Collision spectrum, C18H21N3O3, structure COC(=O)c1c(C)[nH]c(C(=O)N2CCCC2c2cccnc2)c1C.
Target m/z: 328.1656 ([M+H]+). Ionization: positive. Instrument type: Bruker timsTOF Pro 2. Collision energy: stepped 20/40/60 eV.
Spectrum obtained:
strong (>30%): 148.0401 149.1077 296.1397
medium (5-30%): 80.0501 106.0655 117.0582 130.0658 132.0814 180.0659 328.1660
weak (<5%): 120.0452 147.0922
